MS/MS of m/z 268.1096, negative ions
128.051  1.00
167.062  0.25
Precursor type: [M-H]-. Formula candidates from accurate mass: C7H17ClFN7O (+0.6 ppm), C15H15N3O2 (+1.7 ppm), C12H16FN3O3 (-2.6 ppm), C7H19N5O4S (+4.1 ppm), C10H21FNO4P (-8.7 ppm); 19 CHNOPSFCl formulas within 10 ppm. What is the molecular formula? C15H15N3O2. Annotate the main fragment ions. 167.062 C11H7N2-; 128.051 C9H6N-. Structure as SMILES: C=CCNC(=O)CNC(=O)c1ccnc2ccccc12. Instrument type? Bruker timsTOF Pro 2. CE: 40 eV. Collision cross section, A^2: 174.4.
